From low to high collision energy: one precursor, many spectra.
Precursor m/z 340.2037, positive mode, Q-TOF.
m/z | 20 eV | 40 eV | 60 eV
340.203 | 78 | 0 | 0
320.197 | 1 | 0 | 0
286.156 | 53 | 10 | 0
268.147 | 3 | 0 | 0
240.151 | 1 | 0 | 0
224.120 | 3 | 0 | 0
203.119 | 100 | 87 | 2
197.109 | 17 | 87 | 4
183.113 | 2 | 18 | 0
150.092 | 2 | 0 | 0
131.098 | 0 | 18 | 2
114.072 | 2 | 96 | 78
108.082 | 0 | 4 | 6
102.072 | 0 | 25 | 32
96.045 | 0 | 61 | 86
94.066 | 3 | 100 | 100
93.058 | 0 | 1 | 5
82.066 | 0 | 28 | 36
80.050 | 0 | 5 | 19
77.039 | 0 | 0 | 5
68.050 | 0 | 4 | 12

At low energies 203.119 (C9H16FN2O2+) dominates the spectrum; 94.066 (C6H8N+) does so at high energies.
Question: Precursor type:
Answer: [M+H]+
Question: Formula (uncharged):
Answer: C17H26FN3O3
Question: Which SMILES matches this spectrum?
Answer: Cc1cc(CN2CC(F)CC2CNC(=O)C(C)OCC2CC2)on1
